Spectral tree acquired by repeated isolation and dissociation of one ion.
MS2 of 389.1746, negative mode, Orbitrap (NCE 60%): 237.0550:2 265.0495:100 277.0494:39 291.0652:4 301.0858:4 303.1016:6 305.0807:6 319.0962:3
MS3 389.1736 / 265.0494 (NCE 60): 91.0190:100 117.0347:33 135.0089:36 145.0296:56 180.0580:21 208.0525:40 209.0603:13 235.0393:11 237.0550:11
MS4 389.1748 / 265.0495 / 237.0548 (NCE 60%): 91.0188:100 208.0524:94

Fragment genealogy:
C25H25O4-, minus C9H16 gives C16H9O4-, minus CO gives C15H9O3-
{"adduct": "[M-H]-", "formula": "C25H26O4", "np_class": "Shikimates and Phenylpropanoids / Isoflavonoids / Isoflavones", "smiles": "CC(C)=CCCC(C)=CCc1cc(-c2coc3cc(O)ccc3c2=O)ccc1O", "name": "Corylifol A", "main_genus": "Cullen"}
